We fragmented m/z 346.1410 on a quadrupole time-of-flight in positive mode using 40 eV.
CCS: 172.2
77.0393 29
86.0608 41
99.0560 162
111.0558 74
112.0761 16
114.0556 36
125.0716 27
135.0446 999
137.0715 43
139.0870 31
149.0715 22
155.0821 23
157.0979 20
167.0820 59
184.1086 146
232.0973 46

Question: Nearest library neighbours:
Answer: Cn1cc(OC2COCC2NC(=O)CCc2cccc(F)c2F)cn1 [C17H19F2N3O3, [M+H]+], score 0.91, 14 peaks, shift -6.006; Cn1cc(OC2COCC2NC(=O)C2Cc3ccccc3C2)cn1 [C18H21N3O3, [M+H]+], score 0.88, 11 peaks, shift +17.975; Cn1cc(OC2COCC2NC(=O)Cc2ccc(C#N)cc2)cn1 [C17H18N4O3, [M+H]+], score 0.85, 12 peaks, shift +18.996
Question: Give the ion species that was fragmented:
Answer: [M+H]+
Question: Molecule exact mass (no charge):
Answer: 345.1325
Question: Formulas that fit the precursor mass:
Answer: C23H17F2N (+2.4 ppm), C17H19N3O5 (+3.6 ppm), C17H20ClN5O (-5.5 ppm), C14H21ClFN5O2 (-8.9 ppm), C11H24ClN3O7 (+10.0 ppm); 61 CHNOPSFCl formulas within 10 ppm
Question: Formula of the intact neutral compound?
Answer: C17H19N3O5
Question: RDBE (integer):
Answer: 10
Question: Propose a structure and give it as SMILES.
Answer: Cn1cc(OC2COCC2NC(=O)Cc2ccc3c(c2)OCO3)cn1
